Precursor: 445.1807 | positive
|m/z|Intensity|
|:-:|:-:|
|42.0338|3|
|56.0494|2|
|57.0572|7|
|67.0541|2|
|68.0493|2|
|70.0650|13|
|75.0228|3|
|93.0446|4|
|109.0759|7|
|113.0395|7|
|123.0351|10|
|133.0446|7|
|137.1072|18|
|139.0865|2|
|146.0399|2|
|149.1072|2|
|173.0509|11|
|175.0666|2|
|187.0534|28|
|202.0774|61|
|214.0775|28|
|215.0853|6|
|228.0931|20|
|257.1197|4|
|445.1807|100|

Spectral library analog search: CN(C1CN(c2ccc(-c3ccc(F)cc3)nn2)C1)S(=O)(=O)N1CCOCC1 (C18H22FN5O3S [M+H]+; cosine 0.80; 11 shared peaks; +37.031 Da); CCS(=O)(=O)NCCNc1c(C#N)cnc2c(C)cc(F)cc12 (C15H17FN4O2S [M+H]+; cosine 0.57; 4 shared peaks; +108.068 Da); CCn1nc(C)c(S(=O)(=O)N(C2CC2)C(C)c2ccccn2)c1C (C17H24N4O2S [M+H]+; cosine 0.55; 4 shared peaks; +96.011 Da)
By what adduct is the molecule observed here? [M+H]+
Possible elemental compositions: C26H27F3OS (-0.1 ppm), C21H25FN6O2S (-2.1 ppm), C23H28N2O5S (+3.4 ppm); 103 CHNOPSFCl formulas within 5 ppm
What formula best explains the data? C21H25FN6O2S
Annotate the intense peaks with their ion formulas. 228.0931 C13H11FN3+, 214.0775 C12H9FN3+, 202.0774 C11H9FN3+, 187.0534 C7H11N2O2S+, 173.0509 C10H6FN2+, 109.0759 C6H9N2+, 70.0650 C4H8N+, 57.0572 C3H7N+
Functional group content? sulfonamide, benzene ring, pyrazole, aryl fluoride
Predicted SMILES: CCn1nc(C)c(S(=O)(=O)N(C)C2CN(c3ccc(-c4ccc(F)cc4)nn3)C2)c1C
Which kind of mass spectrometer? Orbitrap ID-X, MSn scans merged into one pseudo-MS2
Which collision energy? merged NCE 20/40/45/60
